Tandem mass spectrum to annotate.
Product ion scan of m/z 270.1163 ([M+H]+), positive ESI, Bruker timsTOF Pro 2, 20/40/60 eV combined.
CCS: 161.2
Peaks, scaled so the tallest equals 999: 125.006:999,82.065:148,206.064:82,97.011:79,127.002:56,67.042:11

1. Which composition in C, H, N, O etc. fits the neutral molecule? C13H19NO3S
2. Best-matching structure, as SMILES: CCOC1CC(O)(CNC(=O)c2ccc(C)s2)C1
